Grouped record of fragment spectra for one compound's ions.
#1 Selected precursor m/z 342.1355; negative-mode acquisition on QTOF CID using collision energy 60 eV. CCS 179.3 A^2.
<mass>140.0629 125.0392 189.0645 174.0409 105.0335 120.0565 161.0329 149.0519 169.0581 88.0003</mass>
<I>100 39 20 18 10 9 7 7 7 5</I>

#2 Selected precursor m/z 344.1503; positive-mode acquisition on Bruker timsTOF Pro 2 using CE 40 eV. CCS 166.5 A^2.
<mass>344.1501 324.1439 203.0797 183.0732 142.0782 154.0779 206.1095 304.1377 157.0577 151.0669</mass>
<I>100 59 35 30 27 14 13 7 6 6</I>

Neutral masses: 343.1428 from 342.1355 as [M-H]-; 343.1430 from 344.1503 as [M+H]+.
1. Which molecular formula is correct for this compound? C15H17F4N5
2. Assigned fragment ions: from the [M-H]- precursor, 189.0645 C8H8F3N2-; 161.0329 C6H4F3N2-; 140.0629 C6H7FN3-; 120.0565 C6H6N3-; 105.0335 C5H3N3-
3. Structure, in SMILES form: CCc1ncnc(N2CCC(c3ncc(C(F)(F)F)[nH]3)CC2)c1F
4. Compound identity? 4-ethyl-5-fluoro-6-{4-[5-(trifluoromethyl)-1H-imidazol-2-yl]piperidin-1-yl}pyrimidine
